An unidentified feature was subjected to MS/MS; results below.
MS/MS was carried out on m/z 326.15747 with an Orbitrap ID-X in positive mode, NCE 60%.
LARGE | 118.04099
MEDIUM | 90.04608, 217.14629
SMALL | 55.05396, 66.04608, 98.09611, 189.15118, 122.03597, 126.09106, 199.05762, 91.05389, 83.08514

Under [M+H]+, neutral M equals 326.15747 - 1.0073 = 325.1502 Da.
Accurate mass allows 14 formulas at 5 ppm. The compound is C20H23NOS (+0.5 ppm, 10 rings plus double bonds).
Annotated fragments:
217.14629 C14H19NO+, loss of C6H5S
118.04099 C8H6O+, loss of C12H18NS
98.09611 C6H12N+, loss of C14H12OS
90.04608 C7H6+, loss of C13H18NOS
66.04608 C5H6+, loss of C15H18NOS
55.05396 C4H7+, loss of C16H17NOS
Structural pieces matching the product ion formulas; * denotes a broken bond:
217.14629 *Cc1ccc(C(=O)N2CCCCCC2)cc1
118.04099 *Cc1ccc(C(*)=O)cc1
98.09611 *N1CCCCCC1
90.04608 *Cc1ccc(*)cc1
With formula C20H23NOS, the structure that explains the spectrum is c1(SCc2ccc(C(=O)N3CCCCCC3)cc2)ccccc1.
Compound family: Benzene and substituted derivatives / Benzoic acids and derivatives
